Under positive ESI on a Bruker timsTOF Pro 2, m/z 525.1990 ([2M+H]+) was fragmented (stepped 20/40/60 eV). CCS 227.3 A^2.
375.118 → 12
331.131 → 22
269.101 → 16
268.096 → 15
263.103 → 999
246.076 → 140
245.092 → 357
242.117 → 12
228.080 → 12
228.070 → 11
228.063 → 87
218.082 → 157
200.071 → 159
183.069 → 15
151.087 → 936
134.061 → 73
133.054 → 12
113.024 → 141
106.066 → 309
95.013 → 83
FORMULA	C13H14N2O4
PRECURSOR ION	C26H29N4O8+
FRAGMENTS	263.103 C13H15N2O4+, 245.092 C13H13N2O3+, 151.087 C8H11N2O+
SMILES	NC(=O)Cc1ccc(NC(=O)C2(C(=O)O)CC2)cc1
